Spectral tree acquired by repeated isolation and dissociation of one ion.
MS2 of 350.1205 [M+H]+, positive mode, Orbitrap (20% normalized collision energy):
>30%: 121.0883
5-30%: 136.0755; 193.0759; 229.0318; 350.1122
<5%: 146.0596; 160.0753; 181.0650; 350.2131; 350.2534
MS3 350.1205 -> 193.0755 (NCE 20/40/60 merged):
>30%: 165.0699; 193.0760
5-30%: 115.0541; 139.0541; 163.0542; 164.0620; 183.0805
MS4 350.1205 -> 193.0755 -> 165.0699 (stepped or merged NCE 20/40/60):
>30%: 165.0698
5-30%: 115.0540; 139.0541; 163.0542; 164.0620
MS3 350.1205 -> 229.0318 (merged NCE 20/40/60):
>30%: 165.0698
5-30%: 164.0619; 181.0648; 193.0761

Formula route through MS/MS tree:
C21H20NO2S+ -(C8H11N)-> C13H9O2S+
formula	C21H19NO2S
smiles	Cc1cc(C)cc(NS(=O)(=O)c2ccc3c(c2)Cc2ccccc2-3)c1
